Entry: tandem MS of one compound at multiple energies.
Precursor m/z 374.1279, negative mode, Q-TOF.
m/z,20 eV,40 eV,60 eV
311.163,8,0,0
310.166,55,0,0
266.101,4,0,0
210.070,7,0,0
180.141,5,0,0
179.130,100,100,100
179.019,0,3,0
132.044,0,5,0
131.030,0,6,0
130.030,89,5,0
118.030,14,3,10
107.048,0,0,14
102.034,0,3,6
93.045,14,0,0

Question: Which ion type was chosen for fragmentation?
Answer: [M-H]-
Question: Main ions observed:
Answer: 179.130 C9H15N4-, 130.030 C8H4NO-, 118.030 C7H4NO-, 93.045 C5H5N2-
Question: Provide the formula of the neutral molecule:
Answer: C17H21N5O3S
Question: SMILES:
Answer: o1nc(CS(=O)(=O)N2CCN(CC)C(c3ncc[nH]3)C2)c2ccccc12
Question: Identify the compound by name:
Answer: 3-({[4-ethyl-3-(1H-imidazol-2-yl)piperazin-1-yl]sulfonyl}methyl)-1,2-benzoxazole
